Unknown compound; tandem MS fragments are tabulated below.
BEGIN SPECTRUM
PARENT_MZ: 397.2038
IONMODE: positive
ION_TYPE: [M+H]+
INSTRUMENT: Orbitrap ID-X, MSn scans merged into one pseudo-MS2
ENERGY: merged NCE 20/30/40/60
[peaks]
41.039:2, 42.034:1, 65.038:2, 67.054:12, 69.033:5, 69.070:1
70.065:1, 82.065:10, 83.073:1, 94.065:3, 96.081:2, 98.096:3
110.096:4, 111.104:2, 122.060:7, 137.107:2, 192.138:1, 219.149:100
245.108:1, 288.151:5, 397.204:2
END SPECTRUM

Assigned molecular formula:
C22H25FN4O2
Write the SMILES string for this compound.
Cc1nc2cc(F)ccc2c(=O)n1CC1CCN(Cc2cc(C3CC3)on2)CC1
